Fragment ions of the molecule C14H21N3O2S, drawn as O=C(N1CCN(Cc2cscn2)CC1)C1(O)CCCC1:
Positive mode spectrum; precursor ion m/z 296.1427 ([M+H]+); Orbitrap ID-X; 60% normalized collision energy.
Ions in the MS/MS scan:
strong (>30%): 67.0539 [C5H7+] 98.0056 [C4H4NS+] 184.0904 [C8H14N3S+]
medium (5-30%): 56.0492 [C3H6N+] 70.9947 84.0679 [C4H8N2+] 85.0644 [C5H9O+] 85.0757 [C4H9N2+] 95.0488 [C6H7O+] 99.0913 [C5H11N2+] 116.0162 141.0479 [C6H9N2S+]
weak (<5%): 57.0696 [C4H9+] 70.0648 [C4H8N+] 87.0914 [C4H11N2+] 152.1307 [C9H16N2+]
